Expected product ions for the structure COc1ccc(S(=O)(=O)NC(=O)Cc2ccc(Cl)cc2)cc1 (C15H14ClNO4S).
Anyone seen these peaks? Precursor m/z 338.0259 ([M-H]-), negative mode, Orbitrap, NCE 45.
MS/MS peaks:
short (up to 5%)	63.9620 [O2S-]; 150.9949 [C8H4ClO-]; 338.0255 [C15H13ClNO4S-]
medium (5 to 30%)	134.0241
tall (over 30%)	41.9981 [CNO-]; 107.0371; 108.0211; 118.0292; 125.0157 [C7H6Cl-]; 170.9987 [C6H5NO3S-]; 186.0222 [C7H8NO3S-]; 197.9859 [C7H4NO4S-]
